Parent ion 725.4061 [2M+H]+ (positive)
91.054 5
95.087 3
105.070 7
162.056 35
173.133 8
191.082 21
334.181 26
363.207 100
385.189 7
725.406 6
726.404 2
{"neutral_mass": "362.1994", "formula": "C23H26N2O2", "precursor_ion": "C46H53N4O4+", "fragments": "363.207 C23H27N2O2+, 334.181 C22H24NO2+, 191.082 C10H11N2O2+, 173.133 C13H17+, 162.056 C9H8NO2+, 105.070 C8H9+, 91.054 C7H7+", "smiles": "c1ccc2c(c1)C(C(=O)NC1CCC(C)(c3ccccc3)CC1)CNC2=O", "instrument": "Bruker timsTOF Pro 2", "collision_energy": "stepped 20/40/60 eV", "ccs": "277.2"}
